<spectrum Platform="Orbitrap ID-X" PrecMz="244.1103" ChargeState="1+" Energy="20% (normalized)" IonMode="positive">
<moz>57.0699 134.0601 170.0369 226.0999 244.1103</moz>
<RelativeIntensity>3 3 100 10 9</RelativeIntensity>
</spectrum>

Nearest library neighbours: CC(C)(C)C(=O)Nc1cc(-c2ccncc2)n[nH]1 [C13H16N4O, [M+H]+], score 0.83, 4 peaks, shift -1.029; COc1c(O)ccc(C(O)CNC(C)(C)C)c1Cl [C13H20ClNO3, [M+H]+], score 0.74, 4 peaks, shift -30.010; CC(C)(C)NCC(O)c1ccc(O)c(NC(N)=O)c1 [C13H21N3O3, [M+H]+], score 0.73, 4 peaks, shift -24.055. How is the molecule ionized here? [M+H]+. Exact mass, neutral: 243.1026. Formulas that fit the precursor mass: C5H18ClN7S (-1.1 ppm), C12H18ClNO2 (+1.7 ppm), C11H18NO3P (+2.4 ppm); 8 CHNOPSFCl formulas within 5 ppm. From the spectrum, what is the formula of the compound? C12H18ClNO2. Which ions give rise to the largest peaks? 226.0999 C12H17ClNO+; 170.0369 C8H9ClNO+; 134.0601 C8H8NO+. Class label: Phenols / Halophenols. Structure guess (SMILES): CC(C)(C)NCC(O)c1ccc(O)cc1Cl. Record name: Hoku-81.
